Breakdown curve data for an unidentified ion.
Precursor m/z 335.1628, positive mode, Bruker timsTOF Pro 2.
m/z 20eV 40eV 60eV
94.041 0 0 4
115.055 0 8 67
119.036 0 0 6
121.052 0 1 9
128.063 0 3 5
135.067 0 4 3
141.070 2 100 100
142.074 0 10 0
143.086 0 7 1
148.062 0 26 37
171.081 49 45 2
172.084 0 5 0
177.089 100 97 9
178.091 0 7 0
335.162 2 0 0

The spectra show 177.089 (C7H9N6+) as the strongest signal at low energy, with 141.070 (C11H9+) taking its place at high energy.
What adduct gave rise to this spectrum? [M+H]+
MS2 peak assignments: 177.089 C7H9N6+; 171.081 C12H11O+; 148.062 C6H6N5+; 141.070 C11H9+; 115.055 C9H7+
Chemical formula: C18H18N6O
In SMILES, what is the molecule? COc1ccc2ccccc2c1CNc1nc(N)c2cnn(C)c2n1
